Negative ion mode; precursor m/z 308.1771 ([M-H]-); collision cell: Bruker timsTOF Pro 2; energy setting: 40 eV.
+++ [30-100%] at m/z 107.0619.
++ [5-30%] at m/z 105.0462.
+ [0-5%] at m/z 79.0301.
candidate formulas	C11H25ClFN7 (-0.1 ppm), C19H23N3O (+0.9 ppm), C13H25F2N3O3 (-6.5 ppm), C14H29FNO3P (-8.2 ppm), C12H28N3O4P (+8.5 ppm); 15 CHNOPSFCl formulas within 10 ppm
formula	C19H23N3O
fragments	107.0619 C6H7N2-, 105.0462 C6H5N2-
smiles	Cc1cccc(C2(NC(=O)C(C)c3cncnc3)CCCC2)c1
